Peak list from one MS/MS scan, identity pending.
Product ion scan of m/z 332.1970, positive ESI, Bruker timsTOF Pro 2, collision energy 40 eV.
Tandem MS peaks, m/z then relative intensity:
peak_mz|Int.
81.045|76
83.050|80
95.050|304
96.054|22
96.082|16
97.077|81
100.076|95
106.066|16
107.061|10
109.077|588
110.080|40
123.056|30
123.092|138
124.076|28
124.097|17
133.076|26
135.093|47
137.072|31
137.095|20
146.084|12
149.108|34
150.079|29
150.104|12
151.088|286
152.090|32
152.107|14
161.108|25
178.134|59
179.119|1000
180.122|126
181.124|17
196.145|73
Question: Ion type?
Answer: [M+H]+
Question: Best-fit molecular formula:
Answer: C18H25N3O3
Question: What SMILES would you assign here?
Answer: CCn1cc(C2OCCCC2NC(=O)CCc2ccc(C)o2)cn1
